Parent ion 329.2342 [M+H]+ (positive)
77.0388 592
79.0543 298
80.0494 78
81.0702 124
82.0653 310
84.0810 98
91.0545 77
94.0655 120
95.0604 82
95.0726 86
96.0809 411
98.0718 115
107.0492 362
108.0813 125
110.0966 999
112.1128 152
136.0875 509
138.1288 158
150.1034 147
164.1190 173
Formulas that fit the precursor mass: C19H28N4O (+1.9 ppm), C13H30F2N4O3 (-5.1 ppm), C18H32O5 (+5.9 ppm), C12H25FN10 (+6.6 ppm); 13 CHNOPSFCl formulas within 10 ppm. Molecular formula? C19H28N4O. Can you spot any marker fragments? 77.0388 = phenyl. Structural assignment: Cc1nc(C)n(CC2CCCN(CCCOc3ccccc3)C2)n1. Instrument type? Bruker timsTOF Pro 2. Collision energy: 60 eV. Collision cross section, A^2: 180.2.
